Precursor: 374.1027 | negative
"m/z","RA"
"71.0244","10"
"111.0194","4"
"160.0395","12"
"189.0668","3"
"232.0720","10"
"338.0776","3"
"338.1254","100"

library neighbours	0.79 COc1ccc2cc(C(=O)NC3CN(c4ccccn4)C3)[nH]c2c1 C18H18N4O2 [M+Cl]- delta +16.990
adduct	[M+Cl]-
neutral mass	339.1331
candidate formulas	C16H25Cl2F2N (+0.3 ppm), C17H17N5O3 (+0.5 ppm), C17H25NO2S2 (+1.9 ppm), C14H21ClF3N3O (+2.3 ppm); 24 CHNOPSFCl formulas within 5 ppm
formula	C17H17N5O3
fragments	338.1254 C17H16N5O3-; 189.0668 C10H9N2O2-; 111.0194 C4H3N2O2-
groups	amide, benzene ring
smiles	Cn1cccc1-c1noc(CNC(=O)CNC(=O)c2ccccc2)n1
instrument	Orbitrap ID-X
collision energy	NCE 20%
